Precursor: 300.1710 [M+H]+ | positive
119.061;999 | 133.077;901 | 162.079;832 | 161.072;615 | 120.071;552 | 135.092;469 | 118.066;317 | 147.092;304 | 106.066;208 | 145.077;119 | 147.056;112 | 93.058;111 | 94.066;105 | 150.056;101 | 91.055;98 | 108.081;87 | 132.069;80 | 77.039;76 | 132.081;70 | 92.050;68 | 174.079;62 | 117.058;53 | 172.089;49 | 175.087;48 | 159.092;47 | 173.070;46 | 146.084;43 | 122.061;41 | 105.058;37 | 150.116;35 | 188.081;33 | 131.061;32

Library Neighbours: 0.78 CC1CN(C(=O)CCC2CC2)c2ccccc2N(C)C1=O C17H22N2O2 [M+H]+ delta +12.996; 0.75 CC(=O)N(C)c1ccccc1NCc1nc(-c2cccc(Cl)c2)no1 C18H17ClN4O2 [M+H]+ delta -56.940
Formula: C17H21N3O2
Fragments: 162.079 C9H10N2O+, 161.072 C9H9N2O+, 135.092 C8H11N2+, 133.077 C8H9N2+, 119.061 C7H7N2+
Smiles: CN(C)c1ccccc1N(C)C(=O)c1coc(CC2CC2)n1
Instrument: Bruker timsTOF Pro 2
Collision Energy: 60 eV
Ccs: 174.0
